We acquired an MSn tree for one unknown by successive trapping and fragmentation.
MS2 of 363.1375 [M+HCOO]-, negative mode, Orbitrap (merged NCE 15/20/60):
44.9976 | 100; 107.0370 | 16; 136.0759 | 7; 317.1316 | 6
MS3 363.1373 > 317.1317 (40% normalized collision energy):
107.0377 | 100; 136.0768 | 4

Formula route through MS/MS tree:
C18H23N2O4S- -(CH2O2)-> C17H21N2O2S-
1. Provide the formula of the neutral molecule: C17H22N2O2S
2. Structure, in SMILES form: CCOc1ccc(NC(=O)NCC(C)(C)c2ccsc2)cc1
